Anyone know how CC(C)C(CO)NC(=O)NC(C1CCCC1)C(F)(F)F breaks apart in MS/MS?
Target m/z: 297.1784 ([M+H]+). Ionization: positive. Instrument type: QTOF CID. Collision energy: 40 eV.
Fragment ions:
dominant at m/z 69.0699 104.1072.
intermediate at m/z 86.0965 87.0805 109.0451 111.0609 131.0668 191.0990.
CCS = 165.8
